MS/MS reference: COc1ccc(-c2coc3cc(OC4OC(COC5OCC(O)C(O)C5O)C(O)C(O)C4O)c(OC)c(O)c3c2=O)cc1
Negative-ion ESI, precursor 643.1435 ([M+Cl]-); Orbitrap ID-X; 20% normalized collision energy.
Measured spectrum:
313.0719 100
315.0867 2
321.0496 36
